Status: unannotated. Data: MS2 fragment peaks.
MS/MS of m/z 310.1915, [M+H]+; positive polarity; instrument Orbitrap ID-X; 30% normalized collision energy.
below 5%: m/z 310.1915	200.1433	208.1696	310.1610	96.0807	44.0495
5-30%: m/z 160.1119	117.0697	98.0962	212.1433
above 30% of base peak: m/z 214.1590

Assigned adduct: [M+H]+. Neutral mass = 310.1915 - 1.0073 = 309.1842 Da.
Within 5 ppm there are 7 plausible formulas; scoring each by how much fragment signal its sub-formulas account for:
C19H23N3O +0.4 ppm, 100%
C9H21F2N9O +1.7 ppm, 94%
C16H24FN3O2 -3.3 ppm, 96%
C17H28NO2P -5.0 ppm, 96%
Formula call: C19H23N3O | +0.4 ppm | RDBE 10
Subformula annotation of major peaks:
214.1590 C15H20N+, loss of C4H4N2O
212.1433 C15H18N+, loss of C4H6N2O
160.1119 C11H14N+, loss of C8H10N2O
117.0697 C9H9+, loss of C10H15N3O
98.0962 C6H12N+, loss of C13H12N2O
Fragmentation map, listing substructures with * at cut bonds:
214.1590 *CC1CCCN(C2Cc3ccccc3C2)C1
212.1433 *CC1CCCN(C2Cc3ccccc3C2)C1
117.0697 *C1Cc2ccccc2C1
98.0962 *CC1CCCN(*)C1
Correct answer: c1cnc(OCC2CCCN(C3Cc4ccccc4C3)C2)nc1 with formula C19H23N3O
